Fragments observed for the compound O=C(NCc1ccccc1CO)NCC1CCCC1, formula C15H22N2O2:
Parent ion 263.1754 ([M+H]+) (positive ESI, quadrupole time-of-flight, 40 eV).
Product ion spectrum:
small: m/z 146.0629
medium: m/z 77.0384 [C6H5+], 91.0543 [C7H7+]
large: m/z 93.0701 [C7H9+], 120.0812 [C8H10N+]
CCS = 166.2
